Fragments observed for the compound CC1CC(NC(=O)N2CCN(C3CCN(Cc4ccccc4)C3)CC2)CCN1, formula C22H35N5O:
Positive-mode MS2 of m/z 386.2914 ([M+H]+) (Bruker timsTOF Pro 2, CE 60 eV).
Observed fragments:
>30%: 98.0973 [C6H12N+]	91.0546 [C7H7+] | 5-30%: 141.1023 [C7H13N2O+]	99.0560 [C4H7N2O+] | <5%: 134.0972 [C9H12N+]	131.0868 [C10H11+]	127.1110	70.0656 [C4H8N+]
Collision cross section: 193.8
